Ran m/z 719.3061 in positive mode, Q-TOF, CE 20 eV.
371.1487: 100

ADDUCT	[2M+Na]+
FORMULA	C20H20N4O2
FRAGMENTS	371.1487 C20H20N4NaO2+
